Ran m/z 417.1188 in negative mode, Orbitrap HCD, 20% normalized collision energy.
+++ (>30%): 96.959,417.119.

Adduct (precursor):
[M+Cl]-
Best-fit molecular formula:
C19H21F3N2O3
